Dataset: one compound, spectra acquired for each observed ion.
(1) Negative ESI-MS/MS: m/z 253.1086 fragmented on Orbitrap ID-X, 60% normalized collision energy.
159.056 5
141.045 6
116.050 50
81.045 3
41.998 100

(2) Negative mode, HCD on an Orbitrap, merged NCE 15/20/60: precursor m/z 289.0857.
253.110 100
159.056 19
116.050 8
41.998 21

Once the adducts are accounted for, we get 254.1159 from 253.1086 as [M-H]-, 254.1163 from 289.0857 as [M+Cl]-.
Q: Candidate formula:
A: C14H14N4O
Q: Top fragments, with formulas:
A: from the [M+Cl]- precursor, 253.110 C14H13N4O-, 159.056 C9H7N2O-, 116.050 C8H6N-, 41.998 CNO-
Q: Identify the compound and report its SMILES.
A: Cc1cc(CNC(=O)c2cc3ccccc3[nH]2)n[nH]1
